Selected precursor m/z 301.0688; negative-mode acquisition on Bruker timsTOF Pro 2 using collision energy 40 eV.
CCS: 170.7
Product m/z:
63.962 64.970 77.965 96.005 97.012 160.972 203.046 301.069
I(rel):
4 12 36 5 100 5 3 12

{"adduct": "[M-H]-", "formula": "C12H18N2O3S2", "smiles": "c1(C)ccc(S(=O)(=O)NCCCN2CCCC2=O)s1", "name": "5-methyl-N-[3-(2-oxopyrrolidin-1-yl)propyl]thiophene-2-sulfonamide"}
